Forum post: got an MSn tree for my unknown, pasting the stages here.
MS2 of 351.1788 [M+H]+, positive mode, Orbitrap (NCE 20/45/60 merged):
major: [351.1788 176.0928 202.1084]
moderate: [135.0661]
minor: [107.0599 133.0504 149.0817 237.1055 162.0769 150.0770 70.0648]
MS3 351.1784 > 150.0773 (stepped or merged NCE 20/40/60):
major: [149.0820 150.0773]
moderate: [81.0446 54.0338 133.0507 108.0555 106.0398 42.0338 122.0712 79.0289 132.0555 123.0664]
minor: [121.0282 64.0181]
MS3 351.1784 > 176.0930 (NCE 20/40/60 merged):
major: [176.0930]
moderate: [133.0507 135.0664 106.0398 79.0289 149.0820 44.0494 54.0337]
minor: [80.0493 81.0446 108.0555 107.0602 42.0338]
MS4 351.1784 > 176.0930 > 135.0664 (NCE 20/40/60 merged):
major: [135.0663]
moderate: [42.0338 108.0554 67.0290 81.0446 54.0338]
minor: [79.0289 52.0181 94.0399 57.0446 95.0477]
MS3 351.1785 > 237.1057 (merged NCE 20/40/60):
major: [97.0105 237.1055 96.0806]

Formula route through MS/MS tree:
C16H19N10+ -(C10H11N5)-> C6H8N5+
C16H19N10+ -(C8H9N5)-> C8H10N5+ -(C2H3N)-> C6H7N4+
formula: C16H18N10
smiles: Cc1nnc2ccc(N3CCN(c4ncnc5c4ncn5C)CC3)nn12
